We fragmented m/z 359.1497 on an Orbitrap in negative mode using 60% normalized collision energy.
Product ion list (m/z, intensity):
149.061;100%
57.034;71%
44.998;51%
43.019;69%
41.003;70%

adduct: [M+HCOO]-
formula: C19H22O4
precursor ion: C20H23O6-
fragments: 149.061 C9H9O2-, 57.034 C3H5O-, 43.019 C2H3O-, 41.003 C2HO-
np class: Shikimates and Phenylpropanoids > Diarylheptanoids
smiles: O=C(CCc1ccc(O)cc1)CC(O)CCc1ccc(O)cc1
name: Platyphyllonol
reported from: Alnus japonica, Curcuma kwangsiensis, Curcuma comosa, Betula platyphylla and 2 more
